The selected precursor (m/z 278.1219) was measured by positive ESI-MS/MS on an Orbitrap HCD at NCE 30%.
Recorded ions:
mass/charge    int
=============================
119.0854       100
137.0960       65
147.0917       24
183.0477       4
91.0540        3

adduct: [M+H]+
precursor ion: C15H20NO2S+
fragments: 183.0477 C9H11O2S+; 119.0854 C9H11+
formula: C15H19NO2S
rdbe: 7
groups: benzene ring
smiles: Cc1cc(C)c(S(=O)(=O)n2cc(C)cc2C)c(C)c1
